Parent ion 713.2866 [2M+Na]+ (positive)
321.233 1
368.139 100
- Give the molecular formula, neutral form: C18H20FN3O3
- Instrument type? Bruker timsTOF Pro 2
- Collision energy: 20/40/60 eV combined
- CCS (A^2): 273.2
